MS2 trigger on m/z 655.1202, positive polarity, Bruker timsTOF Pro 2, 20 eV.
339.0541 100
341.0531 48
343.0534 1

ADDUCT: [2M+Na]+
FORMULA: C13H17ClN2O3S
